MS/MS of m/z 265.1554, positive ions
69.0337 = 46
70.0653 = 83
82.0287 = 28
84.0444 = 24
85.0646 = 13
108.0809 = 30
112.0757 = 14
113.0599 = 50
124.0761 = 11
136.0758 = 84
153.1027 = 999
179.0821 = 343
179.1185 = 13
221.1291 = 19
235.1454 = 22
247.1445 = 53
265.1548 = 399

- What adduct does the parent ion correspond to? [M+H]+
- Give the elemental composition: C14H20N2O3
- Assign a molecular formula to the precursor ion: C14H21N2O3+
- Which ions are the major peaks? 247.1445 C14H19N2O2+, 179.0821 C9H11N2O2+, 153.1027 C8H13N2O+, 136.0758 C8H10NO+, 70.0653 C4H8N+
- Losses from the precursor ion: H2O (water) to 247.1445
- Proposed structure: Cc1cc(C2CCCN2C(=O)C2CCOC2C)on1
- MS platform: Bruker timsTOF Pro 2
- CE: 20 eV
- Collision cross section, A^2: 158.5
